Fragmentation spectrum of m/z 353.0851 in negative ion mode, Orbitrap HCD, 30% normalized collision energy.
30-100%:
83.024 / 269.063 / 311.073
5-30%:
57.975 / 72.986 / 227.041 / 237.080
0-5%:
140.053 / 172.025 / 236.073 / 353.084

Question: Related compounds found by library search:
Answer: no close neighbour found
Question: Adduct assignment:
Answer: [M-H]-
Question: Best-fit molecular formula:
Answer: C13H18N6O2S2
Question: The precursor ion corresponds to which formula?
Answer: C13H17N6O2S2-
Question: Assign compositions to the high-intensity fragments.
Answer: 311.073 C11H15N6OS2-
Question: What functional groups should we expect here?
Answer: amide
Question: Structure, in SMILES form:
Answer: CC(=O)Nc1nnc(CCCCCc2nnc(NC(C)=O)s2)s1
